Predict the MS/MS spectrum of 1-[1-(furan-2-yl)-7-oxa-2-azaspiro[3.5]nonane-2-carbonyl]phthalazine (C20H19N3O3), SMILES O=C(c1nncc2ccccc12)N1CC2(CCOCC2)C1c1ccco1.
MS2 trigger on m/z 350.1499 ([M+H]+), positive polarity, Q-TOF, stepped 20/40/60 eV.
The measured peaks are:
abundant, > 30 %: 186.0672 / 129.0456. less abundant, 5–30 %: 177.0920 / 102.0343 / 157.0403. low abundance, ≤ 5 %: 119.0499 / 350.1502 / 133.0655 / 91.0546 / 147.0818.
Ion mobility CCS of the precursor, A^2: 180.8
